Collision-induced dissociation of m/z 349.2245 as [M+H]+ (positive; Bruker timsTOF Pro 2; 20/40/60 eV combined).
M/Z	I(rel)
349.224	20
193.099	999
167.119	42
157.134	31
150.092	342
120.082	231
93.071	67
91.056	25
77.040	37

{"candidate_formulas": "C15H29FN4O4 (-0.2 ppm), C18H28N4O3 (+3.1 ppm), C18H28F4N2 (-4.7 ppm), C13H26F2N8O (-7.3 ppm); 20 CHNOPSFCl formulas within 10 ppm", "formula": "C18H28N4O3", "smiles": "COc1c(C)cnc(CNC(=O)NCCC(=O)NC2CCCC2)c1C", "name": "N-cyclopentyl-3-({[(4-methoxy-3,5-dimethylpyridin-2-yl)methyl]carbamoyl}amino)propanamide"}
